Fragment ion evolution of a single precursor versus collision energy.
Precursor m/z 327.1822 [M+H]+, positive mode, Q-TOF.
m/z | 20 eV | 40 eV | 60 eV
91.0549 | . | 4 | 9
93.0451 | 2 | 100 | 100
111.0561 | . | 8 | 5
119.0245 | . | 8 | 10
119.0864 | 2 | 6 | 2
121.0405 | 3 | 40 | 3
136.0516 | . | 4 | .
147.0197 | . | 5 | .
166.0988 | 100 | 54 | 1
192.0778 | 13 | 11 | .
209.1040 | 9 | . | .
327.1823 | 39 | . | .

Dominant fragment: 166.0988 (C8H12N3O+) at low energy, 93.0451 (C5H5N2+) at high energy.
Top-ranked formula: C18H22N4O2. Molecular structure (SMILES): CN(C)C(=O)c1cc(NC(=O)NC(C)(C)c2ccccc2)ccn1.
